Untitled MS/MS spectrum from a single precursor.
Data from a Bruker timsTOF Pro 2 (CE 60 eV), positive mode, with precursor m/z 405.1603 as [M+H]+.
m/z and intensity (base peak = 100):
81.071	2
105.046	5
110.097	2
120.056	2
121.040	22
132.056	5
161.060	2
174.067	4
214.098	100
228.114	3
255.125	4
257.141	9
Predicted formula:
C19H24N4O4S
Please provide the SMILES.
c1(-c2noc(C34CCCC3CN(S(=O)(=O)C3CCOCC3)C4)n2)cccnc1
